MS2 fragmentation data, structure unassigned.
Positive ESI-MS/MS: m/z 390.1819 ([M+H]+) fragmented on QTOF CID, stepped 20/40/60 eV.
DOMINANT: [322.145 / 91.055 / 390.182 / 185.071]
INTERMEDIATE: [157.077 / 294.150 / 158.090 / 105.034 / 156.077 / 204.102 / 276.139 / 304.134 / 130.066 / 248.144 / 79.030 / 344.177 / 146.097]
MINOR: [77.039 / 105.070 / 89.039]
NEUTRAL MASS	389.1739
FRAGMENTS	322.145 C20H20NO3+, 294.150 C19H20NO2+, 276.139 C19H18NO+, 204.102 C12H14NO2+, 185.071 C11H9N2O+, 157.077 C10H9N2+, 105.034 C7H5O+, 91.055 C7H7+
FORMULA	C23H23N3O3
RDBE	14
GROUPS	carboxylic acid; amide; benzene ring; piperidine; pyrazole
SMILES	O=C(c1ccc(Cn2cccn2)cc1)N1CCC(C(=O)O)(c2ccccc2)CC1
